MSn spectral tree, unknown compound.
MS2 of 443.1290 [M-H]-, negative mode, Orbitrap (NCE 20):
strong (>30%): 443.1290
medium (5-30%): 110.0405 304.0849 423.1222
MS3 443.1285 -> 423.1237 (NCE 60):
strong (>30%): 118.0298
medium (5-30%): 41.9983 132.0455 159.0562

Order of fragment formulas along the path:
C22H21ClFN4O3- -(FH)-> C22H20ClN4O3-
Empirical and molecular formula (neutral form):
C22H22ClFN4O3
In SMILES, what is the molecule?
O=C(CN1CCC2(CC1)NC(=O)N(Cc1ccc(Cl)cc1)C2=O)Nc1ccccc1F
